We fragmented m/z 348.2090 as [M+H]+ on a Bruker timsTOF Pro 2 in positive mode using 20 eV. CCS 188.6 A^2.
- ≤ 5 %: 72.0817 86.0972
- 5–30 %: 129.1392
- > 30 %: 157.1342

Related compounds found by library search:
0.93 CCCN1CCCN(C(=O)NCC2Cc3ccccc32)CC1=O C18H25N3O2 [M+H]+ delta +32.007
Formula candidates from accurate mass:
C19H26FN3O2 (+2.4 ppm), C9H27F2N9OS (-2.9 ppm), C16H30ClF4N (+4.1 ppm), C22H25N3O (+5.6 ppm); 28 CHNOPSFCl formulas within 10 ppm
Identify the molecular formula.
C19H26FN3O2
Fragment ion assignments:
157.1342 C8H17N2O+, 129.1392 C7H17N2+, 86.0972 C5H12N+
Sum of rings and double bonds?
8
Candidate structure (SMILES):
CCCN1CCCN(C(=O)NC2CC(c3ccccc3F)C2)CC1=O
